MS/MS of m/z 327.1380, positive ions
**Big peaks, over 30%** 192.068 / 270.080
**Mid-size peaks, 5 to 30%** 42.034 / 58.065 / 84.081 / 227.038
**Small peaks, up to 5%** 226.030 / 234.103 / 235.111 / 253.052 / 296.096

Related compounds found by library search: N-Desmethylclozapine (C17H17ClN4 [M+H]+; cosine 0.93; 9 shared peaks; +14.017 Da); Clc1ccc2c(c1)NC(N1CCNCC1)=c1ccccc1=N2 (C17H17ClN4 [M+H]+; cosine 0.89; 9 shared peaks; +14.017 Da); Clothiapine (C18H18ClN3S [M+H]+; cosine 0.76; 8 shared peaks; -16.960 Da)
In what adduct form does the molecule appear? [M+H]+
Deduce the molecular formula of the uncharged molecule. C18H19ClN4
Functional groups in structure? tertiary amine, aniline nitrogen, benzene ring, piperazine, aryl chloride
Name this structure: clozapine
Structure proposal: CN1CCN(C2=Nc3cc(Cl)ccc3Nc3ccccc32)CC1
Which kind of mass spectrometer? Orbitrap ID-X
Which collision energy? NCE 60
